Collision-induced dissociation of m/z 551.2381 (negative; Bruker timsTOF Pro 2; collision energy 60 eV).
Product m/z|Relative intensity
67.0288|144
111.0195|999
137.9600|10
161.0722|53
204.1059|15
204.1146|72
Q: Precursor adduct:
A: [2M-H]-
Q: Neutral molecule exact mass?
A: 276.1222
Q: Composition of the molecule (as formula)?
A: C13H16N4O3
Q: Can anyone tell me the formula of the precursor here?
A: C26H31N8O6-
Q: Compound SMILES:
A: Cc1ccc(C(=O)NCCn2cnc(C(=O)O)c2)n1C
Q: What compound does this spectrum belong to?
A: 1-{2-[(1,5-dimethyl-1H-pyrrol-2-yl)formamido]ethyl}-1H-imidazole-4-carboxylic acid
